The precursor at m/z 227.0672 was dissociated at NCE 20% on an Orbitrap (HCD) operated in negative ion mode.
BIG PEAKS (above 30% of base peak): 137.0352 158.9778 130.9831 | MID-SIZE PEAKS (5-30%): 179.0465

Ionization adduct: [M-H]-. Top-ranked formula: C9H12N2O5.
